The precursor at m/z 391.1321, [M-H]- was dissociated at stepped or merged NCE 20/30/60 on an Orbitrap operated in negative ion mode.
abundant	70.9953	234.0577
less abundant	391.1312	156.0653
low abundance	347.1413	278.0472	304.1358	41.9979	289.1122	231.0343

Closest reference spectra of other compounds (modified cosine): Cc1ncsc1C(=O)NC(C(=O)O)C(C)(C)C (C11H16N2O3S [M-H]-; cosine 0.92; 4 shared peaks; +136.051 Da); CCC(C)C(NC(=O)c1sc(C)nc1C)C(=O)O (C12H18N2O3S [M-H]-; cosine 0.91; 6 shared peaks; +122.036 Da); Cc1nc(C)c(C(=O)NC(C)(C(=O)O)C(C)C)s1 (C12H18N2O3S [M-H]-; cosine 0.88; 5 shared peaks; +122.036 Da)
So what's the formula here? C19H24N2O5S
Which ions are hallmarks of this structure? 41.9979 = cyanate
Output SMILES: COc1ccc(-c2nc(C)c(C(=O)NC(CC(C)C)C(=O)O)s2)cc1OC
What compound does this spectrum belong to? EiM08-12818
